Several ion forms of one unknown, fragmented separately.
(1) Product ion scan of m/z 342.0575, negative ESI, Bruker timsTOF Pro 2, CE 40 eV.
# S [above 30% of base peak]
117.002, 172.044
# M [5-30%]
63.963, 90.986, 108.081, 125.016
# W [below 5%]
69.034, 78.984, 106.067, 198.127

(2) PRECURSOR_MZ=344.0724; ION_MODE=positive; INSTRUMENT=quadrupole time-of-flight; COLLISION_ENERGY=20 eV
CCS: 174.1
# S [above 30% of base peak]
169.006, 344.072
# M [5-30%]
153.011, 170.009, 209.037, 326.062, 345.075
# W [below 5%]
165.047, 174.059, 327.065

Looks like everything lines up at 343.0648 from 342.0575 as [M-H]-, 343.0651 from 344.0724 as [M+H]+ neutral.
{"formula": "C15H18ClNO4S", "fragments": "from the [M+H]+ precursor, 326.062 C15H17ClNO3S+; 209.037 C11H10ClO2+; 169.006 C8H6ClO2+; 165.047 C10H10Cl+; 153.011 C8H6ClO+", "smiles": "c1cc(C(=O)O)cc(CN(CC=C)C2CCS(=O)(=O)C2)c1Cl"}
